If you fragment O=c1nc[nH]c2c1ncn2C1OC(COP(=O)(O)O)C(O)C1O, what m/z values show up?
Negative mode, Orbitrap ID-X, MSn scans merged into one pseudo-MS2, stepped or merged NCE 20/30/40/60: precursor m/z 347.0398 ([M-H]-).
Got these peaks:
mass/charge,Intensity,Annotation
78.9588,100,O3P-
347.0383,81,C10H12N4O8P-
96.9693,43,H2O4P-
135.0311,24,C5H3N4O-
92.0252,16,
211.0006,11,C5H8O7P-
150.9801,9,C3H4O5P-
65.0144,5,
